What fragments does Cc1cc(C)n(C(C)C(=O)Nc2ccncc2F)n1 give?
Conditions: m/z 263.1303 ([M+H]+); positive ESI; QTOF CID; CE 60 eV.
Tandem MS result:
strong (>30%): 97.077 [C5H9N2+] 113.052 [C5H6FN2+] 123.092
medium (5-30%): 67.042 80.050 82.066 95.061 96.025 [C5H3FN+] 97.033 [C5H4FN+] 112.056 119.061 [C7H7N2+] 139.067 [C7H8FN2+]
